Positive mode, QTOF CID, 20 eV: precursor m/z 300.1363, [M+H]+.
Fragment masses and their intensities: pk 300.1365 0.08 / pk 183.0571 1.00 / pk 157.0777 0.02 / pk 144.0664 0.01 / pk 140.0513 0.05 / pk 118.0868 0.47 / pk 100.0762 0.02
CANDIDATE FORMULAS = C13H24ClF2NS (+1.4 ppm), C13H18FN3O4 (+3.0 ppm), C10H23Cl2N5O (+3.5 ppm), C8H19ClFN7O2 (+5.8 ppm); 29 CHNOPSFCl formulas within 10 ppm
FORMULA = C13H18FN3O4
SMILES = C(NC(=O)N1CC(O)CC1CO)c1nccc(OC)c1F
NAME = (2S,4S)-N-[(3-fluoro-4-methoxypyridin-2-yl)methyl]-4-hydroxy-2-(hydroxymethyl)pyrrolidine-1-carboxamide
